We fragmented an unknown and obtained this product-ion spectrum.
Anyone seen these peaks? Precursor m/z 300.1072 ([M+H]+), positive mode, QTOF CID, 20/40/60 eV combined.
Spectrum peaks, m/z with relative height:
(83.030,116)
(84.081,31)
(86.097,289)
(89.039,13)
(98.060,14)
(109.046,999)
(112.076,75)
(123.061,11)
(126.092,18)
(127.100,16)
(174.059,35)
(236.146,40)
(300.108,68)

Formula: C14H18FNO3S
Smiles: CCN(C(=O)CS(=O)(=O)Cc1cccc(F)c1)C1CC1
